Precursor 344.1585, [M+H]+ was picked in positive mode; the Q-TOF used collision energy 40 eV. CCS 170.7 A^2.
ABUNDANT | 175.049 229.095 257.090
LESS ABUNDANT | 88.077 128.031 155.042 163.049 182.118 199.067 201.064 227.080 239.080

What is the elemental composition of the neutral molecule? C16H20F3N3O2
Suggested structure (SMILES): O=C(C1CCN(c2ncccc2C(F)(F)F)CC1)N1CCOCC1
